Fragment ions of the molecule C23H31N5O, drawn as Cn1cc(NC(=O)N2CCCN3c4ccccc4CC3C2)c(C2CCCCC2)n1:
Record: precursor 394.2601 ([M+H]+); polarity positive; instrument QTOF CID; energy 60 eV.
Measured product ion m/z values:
81.046 4 C4H5N2+
83.086 20 C6H11+
96.056 4 C4H6N3+
124.051 95 C5H6N3O+
130.066 3 C9H8N+
132.082 9 C9H10N+
136.051 3 C6H6N3O+
144.081 14 C10H10N+
146.097 9 C10H12N+
161.108 8 C10H13N2+
189.139 3 C12H17N2+
206.130 100 C11H16N3O+
